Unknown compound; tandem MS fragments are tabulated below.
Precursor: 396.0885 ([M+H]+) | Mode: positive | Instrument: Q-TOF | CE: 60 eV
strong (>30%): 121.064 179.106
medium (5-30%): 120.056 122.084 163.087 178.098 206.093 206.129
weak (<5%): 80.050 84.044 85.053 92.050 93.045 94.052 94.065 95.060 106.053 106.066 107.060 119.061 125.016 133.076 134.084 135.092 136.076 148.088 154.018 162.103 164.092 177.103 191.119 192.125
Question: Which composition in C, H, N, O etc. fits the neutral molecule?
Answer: C18H19Cl2N3O3
Question: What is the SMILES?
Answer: CC(Oc1cccc(Cl)c1Cl)C(=O)Nc1ccc(N2CCOCC2)cn1
Question: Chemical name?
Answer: 2-(2,3-dichlorophenoxy)-N-[5-(morpholin-4-yl)pyridin-2-yl]propanamide
